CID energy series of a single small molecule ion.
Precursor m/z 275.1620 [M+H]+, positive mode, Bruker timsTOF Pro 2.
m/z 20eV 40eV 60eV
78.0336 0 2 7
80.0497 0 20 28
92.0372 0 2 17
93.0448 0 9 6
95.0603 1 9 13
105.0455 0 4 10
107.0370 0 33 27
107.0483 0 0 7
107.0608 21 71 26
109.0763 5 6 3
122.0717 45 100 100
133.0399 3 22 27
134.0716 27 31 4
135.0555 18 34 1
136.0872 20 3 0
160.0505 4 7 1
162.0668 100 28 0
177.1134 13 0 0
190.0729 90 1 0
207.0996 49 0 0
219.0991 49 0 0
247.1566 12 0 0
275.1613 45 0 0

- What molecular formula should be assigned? C13H18N6O
- SMILES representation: Cc1c(C(=O)NC2CC2(C)C)nnn1-c1cnn(C)c1
